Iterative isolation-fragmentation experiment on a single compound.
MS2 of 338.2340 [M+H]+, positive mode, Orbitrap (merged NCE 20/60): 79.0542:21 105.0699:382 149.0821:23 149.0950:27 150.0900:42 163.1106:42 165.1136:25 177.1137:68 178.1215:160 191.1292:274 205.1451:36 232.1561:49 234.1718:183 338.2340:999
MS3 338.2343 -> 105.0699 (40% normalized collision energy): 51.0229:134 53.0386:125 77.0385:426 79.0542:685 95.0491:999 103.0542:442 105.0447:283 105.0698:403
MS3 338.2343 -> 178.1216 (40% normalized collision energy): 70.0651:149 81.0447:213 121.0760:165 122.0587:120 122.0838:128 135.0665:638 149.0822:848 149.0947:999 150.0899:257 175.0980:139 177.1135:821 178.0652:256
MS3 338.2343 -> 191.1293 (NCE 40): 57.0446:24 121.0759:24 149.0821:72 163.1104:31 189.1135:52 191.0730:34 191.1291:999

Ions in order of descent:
C20H28N5+ -(C12H19N5)-> C8H9+
C20H28N5+ -(C11H14N)-> C9H14N4+
C20H28N5+ -(C10H13N)-> C10H15N4+
1. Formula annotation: C20H27N5
2. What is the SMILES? C1CCN(c2cc(N3CCN(C(C)c4ccccc4)CC3)ncn2)C1
